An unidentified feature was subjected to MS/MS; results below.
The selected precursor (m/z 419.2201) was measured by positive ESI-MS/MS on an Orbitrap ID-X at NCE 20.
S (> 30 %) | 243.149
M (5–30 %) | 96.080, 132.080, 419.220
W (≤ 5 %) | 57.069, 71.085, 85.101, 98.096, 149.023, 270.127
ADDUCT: [M+H]+
FORMULA: C23H26N6O2
SMILES: n1cc(-c2cnn(C)c2)cnc1OC1CCN(CC(=O)N2CCc3ccccc32)CC1
NAME: 1-(2,3-dihydro-1H-indol-1-yl)-2-(4-{[5-(1-methyl-1H-pyrazol-4-yl)pyrimidin-2-yl]oxy}piperidin-1-yl)ethan-1-one
